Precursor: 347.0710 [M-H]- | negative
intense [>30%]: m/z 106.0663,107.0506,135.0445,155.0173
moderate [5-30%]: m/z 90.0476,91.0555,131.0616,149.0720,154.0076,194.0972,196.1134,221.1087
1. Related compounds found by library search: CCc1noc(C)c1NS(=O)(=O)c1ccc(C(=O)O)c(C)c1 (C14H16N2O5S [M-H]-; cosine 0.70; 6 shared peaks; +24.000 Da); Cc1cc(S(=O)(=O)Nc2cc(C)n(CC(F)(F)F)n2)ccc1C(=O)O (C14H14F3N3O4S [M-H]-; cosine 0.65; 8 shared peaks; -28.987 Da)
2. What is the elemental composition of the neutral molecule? C16H16N2O5S
3. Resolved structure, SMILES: Cc1cc(C(N)=O)ccc1NS(=O)(=O)c1ccc(C(=O)O)c(C)c1
4. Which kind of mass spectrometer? Bruker timsTOF Pro 2
5. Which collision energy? 60 eV
6. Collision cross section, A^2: 169.3
